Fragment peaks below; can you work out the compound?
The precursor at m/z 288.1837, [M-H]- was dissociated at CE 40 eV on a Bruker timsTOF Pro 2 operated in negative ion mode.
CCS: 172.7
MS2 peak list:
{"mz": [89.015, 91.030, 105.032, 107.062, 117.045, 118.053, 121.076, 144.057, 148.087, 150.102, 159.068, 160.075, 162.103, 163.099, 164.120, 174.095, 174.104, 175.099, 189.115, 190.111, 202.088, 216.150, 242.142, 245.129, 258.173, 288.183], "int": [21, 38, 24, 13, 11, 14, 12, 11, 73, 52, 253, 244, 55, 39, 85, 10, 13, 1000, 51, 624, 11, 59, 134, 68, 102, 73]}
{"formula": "C15H23N5O", "smiles": "n12nc(NC3CCOC3(C)C)ccc1nnc2C(C)(C)C", "name": "3-tert-butyl-N-(2,2-dimethyloxolan-3-yl)-[1,2,4]triazolo[4,3-b]pyridazin-6-amine"}
